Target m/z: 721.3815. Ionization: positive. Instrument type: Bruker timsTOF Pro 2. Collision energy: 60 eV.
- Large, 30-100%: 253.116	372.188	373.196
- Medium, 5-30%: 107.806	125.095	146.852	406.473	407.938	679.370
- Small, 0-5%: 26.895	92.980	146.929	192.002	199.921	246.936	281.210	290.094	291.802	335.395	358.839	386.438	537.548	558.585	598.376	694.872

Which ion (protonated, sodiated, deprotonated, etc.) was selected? [2M+Na]+. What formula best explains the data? C19H25F2N3O. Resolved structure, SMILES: C=CCN(C(=O)NC1CCN(Cc2ccc(F)c(F)c2)CC1)C1CC1. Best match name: 3-cyclopropyl-1-{1-[(3,4-difluorophenyl)methyl]piperidin-4-yl}-3-(prop-2-en-1-yl)urea.
